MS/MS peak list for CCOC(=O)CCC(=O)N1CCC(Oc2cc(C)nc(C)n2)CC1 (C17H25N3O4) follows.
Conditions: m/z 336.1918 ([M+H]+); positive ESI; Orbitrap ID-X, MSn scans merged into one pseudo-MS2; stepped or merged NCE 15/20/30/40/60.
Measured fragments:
Large [30-100%] at m/z 42.0338 [C2H4N+] / 84.0442 [C4H6NO+] / 101.0230 [C4H5O3+] / 125.0707 [C6H9N2O+] / 166.0861 [C9H12NO2+].
Medium [5-30%] at m/z 67.0540 [C5H7+] / 84.0805 [C5H10N+] / 100.0391 [C4H6NO2+] / 112.0391 [C5H6NO2+] / 129.0544 [C6H9O3+] / 212.1282 [C11H18NO3+] / 336.1914 [C17H26N3O4+].
